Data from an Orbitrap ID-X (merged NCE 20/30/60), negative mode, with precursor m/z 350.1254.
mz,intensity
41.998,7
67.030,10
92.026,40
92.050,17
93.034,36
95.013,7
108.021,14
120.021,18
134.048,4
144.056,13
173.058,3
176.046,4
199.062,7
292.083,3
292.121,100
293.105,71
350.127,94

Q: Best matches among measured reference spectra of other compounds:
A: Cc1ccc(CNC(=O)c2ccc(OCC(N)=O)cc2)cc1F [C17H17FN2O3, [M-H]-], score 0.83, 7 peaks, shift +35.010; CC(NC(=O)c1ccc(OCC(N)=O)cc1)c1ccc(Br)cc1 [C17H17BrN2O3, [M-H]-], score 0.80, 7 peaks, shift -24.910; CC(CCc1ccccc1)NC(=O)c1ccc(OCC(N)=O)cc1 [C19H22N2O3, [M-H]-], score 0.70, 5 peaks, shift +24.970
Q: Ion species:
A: [M-H]-
Q: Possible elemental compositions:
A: C18H17N5O3 (-1.3 ppm), C12H18N9O2P (+1.6 ppm), C13H25F4NOS2 (+3.7 ppm); 34 CHNOPSFCl formulas within 5 ppm
Q: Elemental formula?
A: C18H17N5O3
Q: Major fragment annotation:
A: 293.105 C16H13N4O2-; 144.056 C8H6N3-; 93.034 C6H5O-; 92.050 C6H6N-; 67.030 C3H3N2-
Q: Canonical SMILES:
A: NC(=O)COc1ccc(C(=O)NCc2ccnc(-n3ccnc3)c2)cc1
